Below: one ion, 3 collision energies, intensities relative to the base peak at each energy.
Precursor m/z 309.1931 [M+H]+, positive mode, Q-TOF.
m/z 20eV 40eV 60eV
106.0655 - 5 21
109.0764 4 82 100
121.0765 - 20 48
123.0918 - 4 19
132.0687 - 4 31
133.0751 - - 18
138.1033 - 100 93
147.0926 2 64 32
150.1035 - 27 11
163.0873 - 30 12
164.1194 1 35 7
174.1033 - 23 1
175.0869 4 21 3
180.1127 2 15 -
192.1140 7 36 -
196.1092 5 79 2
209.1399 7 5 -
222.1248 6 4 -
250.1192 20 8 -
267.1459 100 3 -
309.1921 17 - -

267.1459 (C12H19N4O3+) dominates at low energy and 109.0764 (C6H9N2+) at high energy.
Q: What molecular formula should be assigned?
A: C15H24N4O3
Q: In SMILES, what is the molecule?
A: Cc1c(C2CN(C(=O)COC(C)C)CC2C(N)=O)cnn1C
